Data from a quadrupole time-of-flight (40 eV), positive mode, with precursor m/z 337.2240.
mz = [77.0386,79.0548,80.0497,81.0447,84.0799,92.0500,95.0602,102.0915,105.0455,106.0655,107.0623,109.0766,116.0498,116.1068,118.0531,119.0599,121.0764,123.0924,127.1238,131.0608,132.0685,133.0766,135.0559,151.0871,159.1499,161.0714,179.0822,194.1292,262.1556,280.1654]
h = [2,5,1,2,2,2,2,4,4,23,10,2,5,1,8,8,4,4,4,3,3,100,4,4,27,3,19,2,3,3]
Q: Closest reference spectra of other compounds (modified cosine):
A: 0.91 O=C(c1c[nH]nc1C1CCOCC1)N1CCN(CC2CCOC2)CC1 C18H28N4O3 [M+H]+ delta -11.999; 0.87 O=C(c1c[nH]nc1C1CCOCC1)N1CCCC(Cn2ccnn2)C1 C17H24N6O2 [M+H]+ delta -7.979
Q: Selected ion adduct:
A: [M+H]+
Q: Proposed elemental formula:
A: C17H28N4O3
Q: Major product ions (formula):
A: 159.1499 C8H19N2O+; 133.0766 C8H9N2+; 106.0655 C7H8N+
Q: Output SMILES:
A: COCCN1CCN(C(=O)c2c[nH]nc2C2CCOCC2)CC1C
